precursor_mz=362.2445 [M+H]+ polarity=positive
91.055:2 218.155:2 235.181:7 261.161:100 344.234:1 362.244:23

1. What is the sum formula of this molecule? C20H31N3O3
2. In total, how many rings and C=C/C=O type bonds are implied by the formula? 7
3. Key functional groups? alcohol, tertiary amine, urea, benzene ring, morpholine
4. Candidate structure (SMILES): CCC(NC(=O)NCC1(O)CCC1)C1CN(Cc2ccccc2)CCO1
5. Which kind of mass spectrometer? Bruker timsTOF Pro 2
6. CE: 20 eV
7. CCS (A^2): 192.2
